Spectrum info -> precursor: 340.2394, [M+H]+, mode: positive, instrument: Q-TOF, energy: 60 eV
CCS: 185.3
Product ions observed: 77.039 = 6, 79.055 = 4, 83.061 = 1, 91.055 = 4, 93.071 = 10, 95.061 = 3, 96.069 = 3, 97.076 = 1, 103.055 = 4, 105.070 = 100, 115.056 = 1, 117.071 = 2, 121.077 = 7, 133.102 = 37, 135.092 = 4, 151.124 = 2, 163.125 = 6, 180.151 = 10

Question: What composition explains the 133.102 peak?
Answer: C10H13+
Question: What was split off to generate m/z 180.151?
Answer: C11H12O
Question: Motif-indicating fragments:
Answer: 77.039 = phenyl
Question: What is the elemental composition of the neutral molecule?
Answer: C21H29N3O
Question: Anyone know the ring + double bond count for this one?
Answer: 9
Question: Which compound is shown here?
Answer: 2-methyl-1-{3-[(1-methyl-1H-imidazol-2-yl)methyl]piperidin-1-yl}-2-(4-methylphenyl)propan-1-one
Question: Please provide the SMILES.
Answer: Cc1ccc(C(C)(C)C(=O)N2CCCC(Cc3nccn3C)C2)cc1
